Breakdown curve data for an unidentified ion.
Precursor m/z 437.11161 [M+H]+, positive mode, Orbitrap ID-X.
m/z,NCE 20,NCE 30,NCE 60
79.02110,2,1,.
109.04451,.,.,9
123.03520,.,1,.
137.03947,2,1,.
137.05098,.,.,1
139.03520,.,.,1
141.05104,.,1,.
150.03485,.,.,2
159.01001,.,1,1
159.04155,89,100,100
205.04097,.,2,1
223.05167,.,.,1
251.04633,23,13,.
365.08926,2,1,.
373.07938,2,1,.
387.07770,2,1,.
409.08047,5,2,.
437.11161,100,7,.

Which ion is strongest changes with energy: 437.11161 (C21H17F4N2O4+) at the low end, 159.04155 (C8H6F3+) at the high end.
1. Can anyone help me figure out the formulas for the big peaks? 251.04633 C11H8FN2O4+, 159.04155 C8H6F3+
2. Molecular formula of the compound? C21H16F4N2O4
3. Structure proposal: CCOC(=O)c1nn(-c2ccc(F)cc2)c(=O)cc1OCc1cccc(C(F)(F)F)c1
